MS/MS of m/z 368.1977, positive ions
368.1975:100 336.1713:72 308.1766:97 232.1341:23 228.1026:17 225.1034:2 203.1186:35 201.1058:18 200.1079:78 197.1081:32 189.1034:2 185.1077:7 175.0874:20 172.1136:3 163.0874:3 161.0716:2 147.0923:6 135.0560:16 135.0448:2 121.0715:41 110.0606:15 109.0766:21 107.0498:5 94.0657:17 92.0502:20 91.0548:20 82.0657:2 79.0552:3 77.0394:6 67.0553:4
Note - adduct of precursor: [M+H]+. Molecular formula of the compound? C21H25N3O3. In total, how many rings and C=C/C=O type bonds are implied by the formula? 11. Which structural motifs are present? amide, methoxy, benzene ring, pyridine, piperidine. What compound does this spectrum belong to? 1-(2-methoxy-2-phenylacetyl)-N-(6-methylpyridin-2-yl)piperidine-3-carboxamide. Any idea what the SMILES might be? COC(C(=O)N1CCCC(C(=O)Nc2cccc(C)n2)C1)c1ccccc1. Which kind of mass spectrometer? Bruker timsTOF Pro 2. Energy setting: stepped 20/40/60 eV. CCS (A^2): 182.8.
